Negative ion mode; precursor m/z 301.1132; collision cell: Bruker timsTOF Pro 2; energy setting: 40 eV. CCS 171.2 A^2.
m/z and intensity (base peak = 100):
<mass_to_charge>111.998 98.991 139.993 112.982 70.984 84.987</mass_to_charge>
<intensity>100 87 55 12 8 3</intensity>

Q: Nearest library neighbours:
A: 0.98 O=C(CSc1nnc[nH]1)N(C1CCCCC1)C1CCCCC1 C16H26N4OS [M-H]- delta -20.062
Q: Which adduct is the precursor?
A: [M-H]-
Q: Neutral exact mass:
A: 302.1201
Q: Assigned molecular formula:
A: C15H18N4OS
Q: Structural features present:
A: amide; thioether; benzene ring; pyrrolidine
Q: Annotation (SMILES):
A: Cc1ccccc1C1CCN(C(=O)CSc2nnc[nH]2)C1
Q: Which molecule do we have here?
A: 1-[3-(2-methylphenyl)pyrrolidin-1-yl]-2-(4H-1,2,4-triazol-3-ylsulfanyl)ethan-1-one
